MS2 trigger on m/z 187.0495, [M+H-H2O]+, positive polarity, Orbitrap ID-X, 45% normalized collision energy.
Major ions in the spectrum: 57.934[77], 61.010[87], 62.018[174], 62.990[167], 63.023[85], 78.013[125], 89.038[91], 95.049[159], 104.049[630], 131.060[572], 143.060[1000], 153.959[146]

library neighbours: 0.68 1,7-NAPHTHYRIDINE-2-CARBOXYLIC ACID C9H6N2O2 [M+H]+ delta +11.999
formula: C10H8N2O3
smiles: O=C(O)c1cc(-n2ccnc2)ccc1O
